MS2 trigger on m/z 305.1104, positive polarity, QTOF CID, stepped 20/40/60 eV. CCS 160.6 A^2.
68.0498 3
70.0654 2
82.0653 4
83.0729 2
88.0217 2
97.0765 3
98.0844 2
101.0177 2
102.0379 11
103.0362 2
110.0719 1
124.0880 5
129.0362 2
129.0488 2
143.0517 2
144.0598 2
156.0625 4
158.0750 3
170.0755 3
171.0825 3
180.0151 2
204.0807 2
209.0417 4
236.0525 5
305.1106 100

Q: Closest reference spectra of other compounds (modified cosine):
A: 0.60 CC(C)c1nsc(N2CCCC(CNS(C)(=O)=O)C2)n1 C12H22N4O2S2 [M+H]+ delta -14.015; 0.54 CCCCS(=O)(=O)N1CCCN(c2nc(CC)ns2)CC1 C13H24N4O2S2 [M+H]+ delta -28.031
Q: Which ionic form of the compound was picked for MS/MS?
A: [M+H]+
Q: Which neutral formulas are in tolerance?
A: C11H20N4O2S2 (+1.2 ppm), C9H21ClN2O7 (-2.0 ppm), C8H21FN4O3S2 (-2.6 ppm), C12H23Cl2FO3 (+7.5 ppm), C9H11F3N8O (+7.7 ppm); 47 CHNOPSFCl formulas within 10 ppm
Q: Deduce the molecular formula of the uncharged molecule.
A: C11H20N4O2S2
Q: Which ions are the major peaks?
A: 170.0755 C7H12N3S+, 102.0379 C4H8NS+, 97.0765 C5H9N2+, 82.0653 C5H8N+, 68.0498 C4H6N+
Q: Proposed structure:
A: CCCc1nsc(N2CCCN(S(C)(=O)=O)CC2)n1
